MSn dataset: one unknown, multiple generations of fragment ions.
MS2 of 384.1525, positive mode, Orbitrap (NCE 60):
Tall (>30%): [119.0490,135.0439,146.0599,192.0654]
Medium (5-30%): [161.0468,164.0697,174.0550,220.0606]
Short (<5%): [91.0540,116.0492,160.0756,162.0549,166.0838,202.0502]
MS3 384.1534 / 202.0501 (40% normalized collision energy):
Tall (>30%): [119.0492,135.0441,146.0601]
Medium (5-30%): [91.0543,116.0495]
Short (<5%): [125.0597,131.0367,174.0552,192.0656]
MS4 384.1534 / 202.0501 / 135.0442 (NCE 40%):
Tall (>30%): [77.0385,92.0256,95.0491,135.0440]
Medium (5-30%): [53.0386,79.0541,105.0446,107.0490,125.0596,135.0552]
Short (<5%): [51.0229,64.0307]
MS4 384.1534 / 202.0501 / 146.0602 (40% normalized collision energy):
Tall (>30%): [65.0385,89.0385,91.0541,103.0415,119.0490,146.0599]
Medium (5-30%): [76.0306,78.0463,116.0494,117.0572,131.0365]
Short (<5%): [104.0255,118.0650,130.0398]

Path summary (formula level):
C18H21F3N3O3+, minus C7H13F3N2 gives C11H8NO3+, minus C2O2 gives C9H8NO+
1. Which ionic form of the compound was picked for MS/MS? [M+H]+
2. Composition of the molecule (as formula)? C18H20F3N3O3
3. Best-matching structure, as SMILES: COc1ccc(-c2ocnc2C(=O)NCC2CCN(CC(F)(F)F)C2)cc1
4. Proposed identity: 5-(4-methoxyphenyl)-N-{[1-(2,2,2-trifluoroethyl)pyrrolidin-3-yl]methyl}-1,3-oxazole-4-carboxamide
